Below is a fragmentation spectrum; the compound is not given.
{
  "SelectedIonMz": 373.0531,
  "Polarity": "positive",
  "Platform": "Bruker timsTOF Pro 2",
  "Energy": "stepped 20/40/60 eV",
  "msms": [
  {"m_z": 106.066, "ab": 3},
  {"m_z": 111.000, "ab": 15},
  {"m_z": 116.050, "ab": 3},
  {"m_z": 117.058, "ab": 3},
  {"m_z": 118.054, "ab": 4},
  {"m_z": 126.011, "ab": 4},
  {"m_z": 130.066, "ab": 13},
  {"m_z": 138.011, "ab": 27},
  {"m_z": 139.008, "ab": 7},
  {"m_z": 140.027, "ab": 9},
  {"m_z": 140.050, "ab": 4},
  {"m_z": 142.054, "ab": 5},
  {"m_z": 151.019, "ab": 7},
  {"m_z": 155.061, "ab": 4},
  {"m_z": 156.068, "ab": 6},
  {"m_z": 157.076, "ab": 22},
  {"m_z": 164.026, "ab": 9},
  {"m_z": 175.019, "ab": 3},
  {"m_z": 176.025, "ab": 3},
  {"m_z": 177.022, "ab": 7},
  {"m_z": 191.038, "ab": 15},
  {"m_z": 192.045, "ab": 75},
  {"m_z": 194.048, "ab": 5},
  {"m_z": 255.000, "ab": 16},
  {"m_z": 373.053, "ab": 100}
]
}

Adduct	[M+H]+
Formula	C17H13ClN4O2S
Smiles	Cc1c(S(=O)(=O)Nc2ccccc2C#N)cnn1-c1ccccc1Cl
